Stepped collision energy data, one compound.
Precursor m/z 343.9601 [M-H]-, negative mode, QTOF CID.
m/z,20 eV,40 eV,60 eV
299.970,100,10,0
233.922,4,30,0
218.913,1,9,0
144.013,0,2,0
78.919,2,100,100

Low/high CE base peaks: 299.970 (C11H11BrNO2S-) / 78.919 (Br-).
Assign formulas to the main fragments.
299.970 C11H11BrNO2S-, 233.922 C6H5BrNO2S-, 78.919 Br-
Neutral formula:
C12H12BrNO4S
Identify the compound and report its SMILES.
O=C(O)c1ccc(Br)cc1S(=O)(=O)NC1C=CCC1
